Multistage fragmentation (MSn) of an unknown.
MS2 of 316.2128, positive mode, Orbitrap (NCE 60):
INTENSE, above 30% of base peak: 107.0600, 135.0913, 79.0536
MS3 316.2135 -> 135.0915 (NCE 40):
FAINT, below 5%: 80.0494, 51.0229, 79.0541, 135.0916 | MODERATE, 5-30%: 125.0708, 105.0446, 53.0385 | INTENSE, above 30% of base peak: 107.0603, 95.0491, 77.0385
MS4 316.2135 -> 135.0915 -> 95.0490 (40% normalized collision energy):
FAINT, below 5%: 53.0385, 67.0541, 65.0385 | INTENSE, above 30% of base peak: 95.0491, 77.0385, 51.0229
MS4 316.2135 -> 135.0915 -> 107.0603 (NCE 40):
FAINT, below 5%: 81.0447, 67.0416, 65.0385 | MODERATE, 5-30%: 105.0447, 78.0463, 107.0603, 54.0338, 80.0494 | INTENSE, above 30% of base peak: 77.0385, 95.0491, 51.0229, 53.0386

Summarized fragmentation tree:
C17H26N5O+ -(C9H15N3O)-> C8H11N2+ -(C2H4)-> C6H7N2+
{"adduct": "[M+H]+", "formula": "C17H25N5O", "smiles": "OC1CC(Cn2cccn2)CC1NCc1cc(C2CCC2)[nH]n1"}
